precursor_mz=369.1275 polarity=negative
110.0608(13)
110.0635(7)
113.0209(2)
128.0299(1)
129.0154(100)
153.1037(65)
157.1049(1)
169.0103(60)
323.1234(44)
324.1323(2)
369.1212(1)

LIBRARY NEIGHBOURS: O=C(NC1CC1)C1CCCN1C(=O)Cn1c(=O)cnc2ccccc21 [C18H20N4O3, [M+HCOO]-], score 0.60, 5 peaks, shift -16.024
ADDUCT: [M+HCOO]-
FORMULA: C16H18F2N2O3
FRAGMENTS: 169.0103 C8H3F2O2-, 153.1037 C8H13N2O-, 129.0154 C6H3F2O-
SMILES: NC(=O)C12CCCC1CN(C(=O)COc1cc(F)cc(F)c1)C2
NAME: rac-(3aR,6aR)-2-[2-(3,5-difluorophenoxy)acetyl]-octahydrocyclopenta[c]pyrrole-3a-carboxamide
INSTRUMENT: Bruker timsTOF Pro 2
COLLISION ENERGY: 20/40/60 eV combined
CCS: 182.4
